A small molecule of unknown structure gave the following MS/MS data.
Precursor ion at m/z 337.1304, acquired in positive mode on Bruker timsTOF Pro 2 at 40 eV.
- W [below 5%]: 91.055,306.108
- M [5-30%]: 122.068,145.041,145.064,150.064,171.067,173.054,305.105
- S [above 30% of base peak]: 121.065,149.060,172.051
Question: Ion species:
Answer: [M+H]+
Question: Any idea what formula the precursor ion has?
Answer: C18H17N4O3+
Question: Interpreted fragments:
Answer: 305.105 C17H13N4O2+; 172.051 C9H6N3O+; 171.067 C9H7N4+; 149.060 C9H9O2+; 121.065 C8H9O+; 91.055 C7H7+
Question: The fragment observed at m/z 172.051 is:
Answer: C9H6N3O+
Question: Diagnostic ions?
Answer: 91.055 = benzyl/tropylium
Question: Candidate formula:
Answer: C18H16N4O3
Question: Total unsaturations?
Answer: 13
Question: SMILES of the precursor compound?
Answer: c1cc(C(=O)OC)ccc1CNC(=O)c1ccc(-n2cncn2)cc1
